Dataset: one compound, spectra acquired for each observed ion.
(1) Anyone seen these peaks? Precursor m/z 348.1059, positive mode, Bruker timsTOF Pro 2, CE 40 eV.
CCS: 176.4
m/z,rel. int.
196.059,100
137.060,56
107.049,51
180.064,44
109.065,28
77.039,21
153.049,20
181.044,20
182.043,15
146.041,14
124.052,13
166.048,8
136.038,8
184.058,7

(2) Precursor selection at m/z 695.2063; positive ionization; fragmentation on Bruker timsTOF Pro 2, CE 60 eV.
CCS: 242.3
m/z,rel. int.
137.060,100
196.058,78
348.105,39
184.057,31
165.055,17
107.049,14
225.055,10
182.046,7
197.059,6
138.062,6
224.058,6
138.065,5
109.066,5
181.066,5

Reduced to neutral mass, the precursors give 347.0986 from 348.1059 as [M+H]+, 347.0995 from 695.2063 as [2M+H]+.
Formula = C15H16F3NO5
Fragments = from the [M+H]+ precursor, 196.059 C7H9F3NO2+, 180.064 C7H9F3NO+, 109.065 C7H9O+, 107.049 C7H7O+, 77.039 C6H5+
Smiles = O=C(O)C1(C(F)(F)F)CCN(C(=O)COc2cccc(OC)c2)C1
